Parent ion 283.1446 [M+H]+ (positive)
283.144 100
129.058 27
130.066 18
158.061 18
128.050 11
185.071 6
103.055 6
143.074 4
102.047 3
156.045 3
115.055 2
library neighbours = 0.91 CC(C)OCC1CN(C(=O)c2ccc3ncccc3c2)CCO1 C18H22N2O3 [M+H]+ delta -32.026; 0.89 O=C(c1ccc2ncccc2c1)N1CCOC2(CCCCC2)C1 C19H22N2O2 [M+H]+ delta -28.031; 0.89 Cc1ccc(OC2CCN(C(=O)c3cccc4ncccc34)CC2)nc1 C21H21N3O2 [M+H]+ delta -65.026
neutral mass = 282.1368
formula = C17H18N2O2
precursor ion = C17H19N2O2+
name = 4-(2-cyclopropylmorpholine-4-carbonyl)isoquinoline
smiles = c1ncc(C(=O)N2CCOC(C3CC3)C2)c2ccccc12
instrument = Bruker timsTOF Pro 2
collision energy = stepped 20/40/60 eV
ccs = 170.8
